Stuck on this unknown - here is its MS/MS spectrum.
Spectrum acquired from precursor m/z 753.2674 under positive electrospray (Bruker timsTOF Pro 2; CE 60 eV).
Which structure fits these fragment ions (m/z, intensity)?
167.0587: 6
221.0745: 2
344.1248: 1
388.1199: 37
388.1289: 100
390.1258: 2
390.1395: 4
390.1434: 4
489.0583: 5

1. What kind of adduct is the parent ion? [2M+Na]+
2. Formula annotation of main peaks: 167.0587 C9H8N2Na+
3. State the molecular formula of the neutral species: C20H19N3O4
4. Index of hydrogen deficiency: 13
5. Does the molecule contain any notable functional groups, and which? amide; imide; benzene ring; pyridine
6. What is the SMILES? CC(C(=O)Nc1ccc2ccccc2n1)N1C(=O)C2C3CCC(O3)C2C1=O
